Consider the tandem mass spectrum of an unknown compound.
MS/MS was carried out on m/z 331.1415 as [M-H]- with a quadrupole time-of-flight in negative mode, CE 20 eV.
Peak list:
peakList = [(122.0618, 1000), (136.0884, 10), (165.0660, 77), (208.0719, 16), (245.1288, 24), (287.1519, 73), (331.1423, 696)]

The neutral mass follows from [M-H]- as 331.1415 + 1.0073 = 332.1488 Da.
The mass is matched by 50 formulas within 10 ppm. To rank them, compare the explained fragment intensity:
C16H20N4O4 +1.0 ppm, 100%
C13H21FN4O5 -2.5 ppm, 100%
C11H21ClN8O2 +3.5 ppm, 100%
C10H21N8O3P +4.1 ppm, 100%
C15H23F2N2O2P +6.8 ppm, 100%
Coverage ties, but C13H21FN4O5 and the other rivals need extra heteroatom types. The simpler C16H20N4O4 is right (+1.0 ppm; RDBE 9).
Explaining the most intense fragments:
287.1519 C15H19N4O2-, loss of carbon dioxide (CO2)
165.0660 C8H9N2O2-, loss of C8H10N2O2
122.0618 C7H8NO-, loss of C9H11N3O3
Fragment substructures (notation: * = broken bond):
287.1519 *C(CCC)n1ccc(NC(=O)c2noc3c2CCCC3)n1
165.0660 *NC(=O)c1noc2c1CCCC2
122.0618 *c1noc2c1CCCC2
Matched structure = 2-[3-(4,5,6,7-tetrahydro-1,2-benzoxazole-3-amido)-1H-pyrazol-1-yl]pentanoic acid, C16H20N4O4, CCCC(C(=O)O)n1ccc(NC(=O)c2noc3c2CCCC3)n1
